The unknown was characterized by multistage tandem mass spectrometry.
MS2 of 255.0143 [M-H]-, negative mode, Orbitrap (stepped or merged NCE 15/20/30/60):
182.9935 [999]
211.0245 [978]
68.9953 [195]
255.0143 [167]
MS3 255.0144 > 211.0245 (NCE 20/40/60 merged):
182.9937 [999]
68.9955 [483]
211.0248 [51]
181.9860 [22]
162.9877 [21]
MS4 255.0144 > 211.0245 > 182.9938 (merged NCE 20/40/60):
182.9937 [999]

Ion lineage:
C8H7ClF3N2O2- -(CO2)-> C7H7ClF3N2- -(C2H4)-> C5H3ClF3N2-
{"formula": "C8H8ClF3N2O2", "smiles": "Cc1c(Cl)c(C(F)(F)F)nn1C(C)C(=O)O", "name": "2-[4-chloro-5-methyl-3-(trifluoromethyl)-1H-pyrazol-1-yl]propanoic acid"}
